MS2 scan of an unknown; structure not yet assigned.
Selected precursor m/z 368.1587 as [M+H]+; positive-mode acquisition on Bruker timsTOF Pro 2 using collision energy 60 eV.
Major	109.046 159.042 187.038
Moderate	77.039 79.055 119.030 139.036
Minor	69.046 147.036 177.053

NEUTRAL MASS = 367.1508
PRECURSOR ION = C18H21F3N3O2+
FRAGMENTS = 187.038 C9H6F3O+, 159.042 C8H6F3+
FORMULA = C18H20F3N3O2
RDBE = 9
GROUPS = amide; alcohol; benzene ring; pyrazole; trifluoromethyl
SMILES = Cc1ccc(C(=O)NC2CC(Cn3cccn3)CC2O)cc1C(F)(F)F
